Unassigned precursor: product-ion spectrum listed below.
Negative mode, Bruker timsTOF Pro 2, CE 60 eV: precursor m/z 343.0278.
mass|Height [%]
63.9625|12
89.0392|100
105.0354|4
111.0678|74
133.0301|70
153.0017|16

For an [M-H]- ion, the uncharged species has mass 343.0278 + 1.0073 = 344.0351 Da.
Accurate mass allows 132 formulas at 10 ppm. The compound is C12H13ClN4O4S (+1.4 ppm, 8 rings plus double bonds).
My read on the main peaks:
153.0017 C7H5O2S-, loss of C5H7ClN4O2
133.0301 C8H5O2-, loss of C4H7ClN4O2S
111.0678 C4H7N4-, loss of C8H5ClO4S
105.0354 C7H5O-, loss of C5H7ClN4O3S
89.0392 C7H5-, loss of C5H7ClN4O4S
63.9625 O2S-, loss of C12H12ClN4O2
Fragment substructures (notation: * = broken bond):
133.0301 *c1cc(*)c(C)c(C(=O)O)c1
111.0678 *Nc1nnn(C)c1C
Annotation: c1(Cl)cc(C(=O)O)c(C)c(S(=O)(=O)Nc2nnn(C)c2C)c1, C12H13ClN4O4S
